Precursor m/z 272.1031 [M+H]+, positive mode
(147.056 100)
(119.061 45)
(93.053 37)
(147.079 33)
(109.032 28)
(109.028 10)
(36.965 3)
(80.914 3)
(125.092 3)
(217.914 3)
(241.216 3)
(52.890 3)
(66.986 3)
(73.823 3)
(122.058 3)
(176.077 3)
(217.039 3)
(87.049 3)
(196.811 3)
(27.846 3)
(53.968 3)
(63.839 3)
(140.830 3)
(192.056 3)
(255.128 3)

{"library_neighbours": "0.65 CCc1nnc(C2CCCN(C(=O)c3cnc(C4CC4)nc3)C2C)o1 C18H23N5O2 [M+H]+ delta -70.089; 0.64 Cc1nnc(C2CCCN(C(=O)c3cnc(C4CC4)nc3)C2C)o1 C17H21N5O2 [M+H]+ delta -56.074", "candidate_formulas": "C14H13N3O3 (+0.5 ppm), C9H22ClN3S2 (+5.4 ppm), C12H10FN7 (-8.7 ppm), C14H13F4N (-9.5 ppm); 26 CHNOPSFCl formulas within 10 ppm", "formula": "C14H13N3O3", "fragments": "147.056 C8H7N2O+, 119.061 C7H7N2+, 109.028 C6H5O2+", "smiles": "Cc1ccoc1C(=O)NCc1ccc2[nH]c(=O)[nH]c2c1", "instrument": "Bruker timsTOF Pro 2", "collision_energy": "60 eV", "ccs": "160.7"}
